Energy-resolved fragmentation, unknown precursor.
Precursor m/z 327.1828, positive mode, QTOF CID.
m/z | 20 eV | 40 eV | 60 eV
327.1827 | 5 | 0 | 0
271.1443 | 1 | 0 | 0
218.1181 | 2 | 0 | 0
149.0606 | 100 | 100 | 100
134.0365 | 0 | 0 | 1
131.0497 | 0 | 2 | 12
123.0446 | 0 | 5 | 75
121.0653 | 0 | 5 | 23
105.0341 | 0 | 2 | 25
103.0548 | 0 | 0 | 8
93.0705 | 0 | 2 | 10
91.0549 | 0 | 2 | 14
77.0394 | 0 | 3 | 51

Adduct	[M+H]+
Fragments	149.0606 C9H9O2+; 131.0497 C9H7O+; 123.0446 C7H7O2+; 121.0653 C8H9O+; 105.0341 C7H5O+; 91.0549 C7H7+; 77.0394 C6H5+
Formula	C18H22N4O2
Smiles	c1cc2c(cc1CN1CCC(n3cc(C4CC4)nn3)C1)OCCO2
